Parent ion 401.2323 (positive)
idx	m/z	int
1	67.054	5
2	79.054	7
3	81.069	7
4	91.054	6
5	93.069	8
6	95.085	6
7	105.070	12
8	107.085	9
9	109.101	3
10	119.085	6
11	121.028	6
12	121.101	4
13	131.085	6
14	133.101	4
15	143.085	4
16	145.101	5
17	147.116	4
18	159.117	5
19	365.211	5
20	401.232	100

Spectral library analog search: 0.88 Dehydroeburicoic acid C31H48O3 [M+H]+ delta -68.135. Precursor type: [M+H]+. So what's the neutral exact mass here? 400.2250. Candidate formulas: C24H32O5 (+0.1 ppm), C17H35ClF2N4S (+2.8 ppm), C19H32F4O4 (+3.4 ppm); 34 CHNOPSFCl formulas within 5 ppm. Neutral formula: C24H32O5. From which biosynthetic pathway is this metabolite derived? Terpenoids > Steroids. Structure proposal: CC12CCC(O)CC1CCC1C2CCC2(C)C(c3ccc(=O)oc3)C(O)C3OC132. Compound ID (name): Desacetylcinobufagin. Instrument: Orbitrap ID-X. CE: stepped or merged NCE 20/45/60.
